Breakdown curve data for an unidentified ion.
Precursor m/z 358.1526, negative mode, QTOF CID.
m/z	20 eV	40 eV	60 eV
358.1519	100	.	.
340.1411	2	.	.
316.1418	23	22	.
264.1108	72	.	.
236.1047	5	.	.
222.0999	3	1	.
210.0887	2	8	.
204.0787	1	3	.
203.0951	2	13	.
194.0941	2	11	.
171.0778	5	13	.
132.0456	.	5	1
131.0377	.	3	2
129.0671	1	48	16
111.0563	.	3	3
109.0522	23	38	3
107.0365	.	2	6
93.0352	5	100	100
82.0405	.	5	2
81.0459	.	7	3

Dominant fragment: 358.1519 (C17H20N5O4-) at low energy, 93.0352 (C6H5O-) at high energy.
{"adduct": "[M-H]-", "fragments": "316.1418 C15H18N5O3-; 264.1108 C11H14N5O3-; 203.0951 C10H11N4O-; 194.0941 C9H12N3O2-; 171.0778 C7H11N2O3-; 129.0671 C5H9N2O2-; 109.0522 C4H5N4-; 93.0352 C6H5O-", "formula": "C17H21N5O4", "smiles": "CC(=O)N1CC(O)CC1C(=O)NCc1nc(COc2ccccc2)n[nH]1"}
